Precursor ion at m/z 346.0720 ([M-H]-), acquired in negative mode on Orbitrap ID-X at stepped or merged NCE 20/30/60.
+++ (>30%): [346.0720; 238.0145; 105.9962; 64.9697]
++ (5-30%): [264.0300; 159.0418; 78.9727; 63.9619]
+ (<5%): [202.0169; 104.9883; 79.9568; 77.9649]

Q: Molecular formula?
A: C15H16F3NO3S
Q: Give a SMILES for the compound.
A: CC(Cc1ccco1)NS(=O)(=O)Cc1ccc(C(F)(F)F)cc1
